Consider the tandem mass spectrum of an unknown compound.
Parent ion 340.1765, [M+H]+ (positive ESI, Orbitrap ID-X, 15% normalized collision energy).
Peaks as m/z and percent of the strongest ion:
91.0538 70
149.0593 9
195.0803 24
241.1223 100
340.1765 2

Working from [M+H]+: M = 340.1765 - 1.0073 = 339.1692 Da.
Accurate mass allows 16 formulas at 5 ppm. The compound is C18H21N5O2 (-0.9 ppm, 11 rings plus double bonds).
Peak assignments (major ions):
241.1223 C16H17O2+, loss of C2H5N5
195.0803 C14H11O+, loss of C4H11N5O
149.0593 C9H9O2+, loss of C9H13N5
91.0538 C7H7+, loss of C11H15N5O2; benzyl/tropylium
Substructures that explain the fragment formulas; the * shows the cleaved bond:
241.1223 *Cc1ccc(OCc2ccccc2)c(OCC)c1
195.0803 *Cc1ccc(OCc2ccccc2)c(*)c1
91.0538 *Cc1ccccc1
Result: N-[4-(benzyloxy)-3-ethoxybenzyl]-1-methyl-1H-tetrazol-5-amine | C18H21N5O2 | CCOc1cc(CNc2nnnn2C)ccc1OCc1ccccc1
